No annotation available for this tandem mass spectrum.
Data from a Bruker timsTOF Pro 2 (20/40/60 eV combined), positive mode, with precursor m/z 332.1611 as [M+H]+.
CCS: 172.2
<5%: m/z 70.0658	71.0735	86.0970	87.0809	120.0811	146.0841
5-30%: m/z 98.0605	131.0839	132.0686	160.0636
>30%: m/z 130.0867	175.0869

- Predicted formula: C17H21N3O4
- SMILES: c1(-c2ncco2)cccc(NC(=O)C(NC(=O)OC)C(C)C)c1C
